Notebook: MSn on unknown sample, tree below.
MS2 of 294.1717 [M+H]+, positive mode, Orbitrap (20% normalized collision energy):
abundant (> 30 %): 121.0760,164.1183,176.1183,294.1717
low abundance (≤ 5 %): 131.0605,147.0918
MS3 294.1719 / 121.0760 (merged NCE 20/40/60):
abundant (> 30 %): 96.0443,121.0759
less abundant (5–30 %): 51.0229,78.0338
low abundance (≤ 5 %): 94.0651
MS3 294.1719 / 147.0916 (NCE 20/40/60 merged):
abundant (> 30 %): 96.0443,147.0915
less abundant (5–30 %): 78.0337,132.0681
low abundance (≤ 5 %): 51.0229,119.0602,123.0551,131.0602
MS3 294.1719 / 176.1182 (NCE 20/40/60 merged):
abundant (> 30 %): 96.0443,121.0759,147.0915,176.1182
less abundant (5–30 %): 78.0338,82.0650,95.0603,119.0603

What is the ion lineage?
C17H20N5+, minus C10H11N3 gives C7H9N2+
C17H20N5+, minus C8H9N3 gives C9H11N2+
C17H20N5+, minus C7H6N2 gives C10H14N3+
Question: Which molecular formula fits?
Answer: C17H19N5
Question: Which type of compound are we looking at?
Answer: Organoheterocyclic compounds > Diazinanes > Piperazines
Question: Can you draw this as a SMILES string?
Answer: c1ccc(N2CCN(Cc3nc4ccccc4[nH]3)CC2)nc1
